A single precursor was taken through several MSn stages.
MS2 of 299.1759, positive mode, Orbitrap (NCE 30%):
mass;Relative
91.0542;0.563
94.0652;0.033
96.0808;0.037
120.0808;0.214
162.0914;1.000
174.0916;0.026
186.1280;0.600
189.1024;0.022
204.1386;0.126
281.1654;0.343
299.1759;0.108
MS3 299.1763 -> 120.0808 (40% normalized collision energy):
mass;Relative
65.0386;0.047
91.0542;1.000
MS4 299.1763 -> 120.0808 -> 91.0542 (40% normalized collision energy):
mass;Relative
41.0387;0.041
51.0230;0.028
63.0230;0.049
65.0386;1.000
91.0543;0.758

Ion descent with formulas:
C18H23N2O2+ -(C10H13NO2)-> C8H10N+ -(CH3N)-> C7H7+
adduct: [M+H]+
formula: C18H22N2O2
smiles: O=c1ccccn1CC1(O)CCN(Cc2ccccc2)CC1
